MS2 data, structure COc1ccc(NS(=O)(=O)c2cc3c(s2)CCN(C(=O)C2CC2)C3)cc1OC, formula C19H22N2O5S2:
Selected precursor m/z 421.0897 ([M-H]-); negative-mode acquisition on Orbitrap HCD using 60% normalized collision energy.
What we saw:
abundant: [206.063 [C11H12NOS-] 391.042 [C17H15N2O5S2-] 101.024 300.069]
less abundant: [109.011 [C6H5S-] 363.047 [C16H15N2O4S2-] 85.029 299.085 84.045 [C4H6NO-] 250.053 203.016]
low abundance: [220.043 192.048 [C10H10NOS-] 175.021 202.032]
